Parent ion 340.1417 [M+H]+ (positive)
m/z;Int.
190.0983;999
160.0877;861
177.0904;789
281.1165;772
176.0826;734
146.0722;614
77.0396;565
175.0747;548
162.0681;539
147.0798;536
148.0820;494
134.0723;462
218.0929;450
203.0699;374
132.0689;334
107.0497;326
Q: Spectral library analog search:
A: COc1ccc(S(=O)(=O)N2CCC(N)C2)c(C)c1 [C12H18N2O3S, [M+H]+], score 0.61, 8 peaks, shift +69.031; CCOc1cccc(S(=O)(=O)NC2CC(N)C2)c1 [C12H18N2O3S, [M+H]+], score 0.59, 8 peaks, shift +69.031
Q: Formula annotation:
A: C17H17N5O3
Q: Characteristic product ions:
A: 77.0396 = phenyl
Q: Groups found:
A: amide; methoxy; benzene ring
Q: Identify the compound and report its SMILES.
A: c1ccccc1OCC(=O)Nc1ccc(OC)c(-n2nnnc2C)c1
Q: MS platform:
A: Bruker timsTOF Pro 2
Q: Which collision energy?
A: 20/40/60 eV combined
Q: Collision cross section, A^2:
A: 273.7
